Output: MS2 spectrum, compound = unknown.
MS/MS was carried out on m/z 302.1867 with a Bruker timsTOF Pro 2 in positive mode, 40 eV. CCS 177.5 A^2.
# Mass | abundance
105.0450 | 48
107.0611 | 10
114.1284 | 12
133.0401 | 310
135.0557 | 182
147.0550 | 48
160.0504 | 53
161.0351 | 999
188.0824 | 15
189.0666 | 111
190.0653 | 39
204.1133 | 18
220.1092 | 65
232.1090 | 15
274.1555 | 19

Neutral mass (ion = [M+H]+): 302.1867 - 1.0073 = 301.1794 Da.
15 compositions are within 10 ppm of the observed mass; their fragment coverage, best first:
C17H23N3O2 +1.3 ppm, 96%
C10H23N9S -1.0 ppm, 66%
C9H25ClFN7O +0.4 ppm, 60%
C12H24ClN7 +4.2 ppm, 29%
Final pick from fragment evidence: C17H23N3O2, at +1.3 ppm, RDBE 8.
Peak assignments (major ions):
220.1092 C11H14N3O2+, loss of C6H10
189.0666 C10H9N2O2+, loss of C7H15N
161.0351 C8H5N2O2+, loss of C9H19N
147.0550 C8H7N2O+, loss of C9H17NO
135.0557 C7H7N2O+, loss of C10H17NO
133.0401 C7H5N2O+, loss of C10H19NO
105.0450 C6H5N2+, loss of C11H19NO2
Cleaved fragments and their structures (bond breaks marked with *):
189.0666 *C(=O)c1ccc2[nH]c(OCC)nc2c1
161.0351 *Oc1nc2cc(C(*)=O)ccc2[nH]1
147.0550 *COc1nc2cc(*)ccc2[nH]1
135.0557 *Oc1nc2cc(*)ccc2[nH]1
The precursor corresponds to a C17H23N3O2 species with structure CCCN(CC1CC1)C(=O)c1ccc2[nH]c(OCC)nc2c1.
